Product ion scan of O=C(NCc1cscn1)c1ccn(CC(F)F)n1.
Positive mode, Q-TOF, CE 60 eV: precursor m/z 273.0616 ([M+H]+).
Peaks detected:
65.0208: 2 (C2H3F2+); 70.9959: 42; 79.0302: 5; 80.0377: 7; 81.0453: 6;
84.0250: 9; 95.0246: 29 (C4H3N2O+); 98.0063: 38 (C4H4NS+); 108.0324: 17 (C5H4N2O+); 111.0359: 2;
119.0241: 3 (C6H3N2O+); 139.0308: 51 (C6H4FN2O+); 159.0370: 100 (C6H5F2N2O+)
